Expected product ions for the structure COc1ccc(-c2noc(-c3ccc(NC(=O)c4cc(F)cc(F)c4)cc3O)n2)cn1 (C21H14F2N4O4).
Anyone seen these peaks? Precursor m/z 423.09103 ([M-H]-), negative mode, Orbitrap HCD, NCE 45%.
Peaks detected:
strong (>30%): 113.02034 [C6H3F2-] 175.01428 252.04078 [C13H6N3O3-]
medium (5-30%): 41.99807 [CNO-] 93.01410 [C6H2F-] 132.00850 [C7H2NO2-] 202.02568 [C9H4N3O3-] 246.03641 251.03238 261.04742 274.03156 289.04230
